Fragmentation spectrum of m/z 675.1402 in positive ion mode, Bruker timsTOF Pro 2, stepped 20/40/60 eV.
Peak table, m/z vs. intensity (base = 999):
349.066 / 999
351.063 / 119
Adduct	[2M+Na]+
Formula	C14H18N2O3S2
Rdbe	7
